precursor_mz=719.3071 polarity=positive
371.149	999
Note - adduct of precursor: [2M+Na]+. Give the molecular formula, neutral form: C20H20N4O2. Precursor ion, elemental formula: C40H40N8NaO4+. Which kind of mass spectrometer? Bruker timsTOF Pro 2. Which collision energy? 20 eV. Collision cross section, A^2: 256.8.
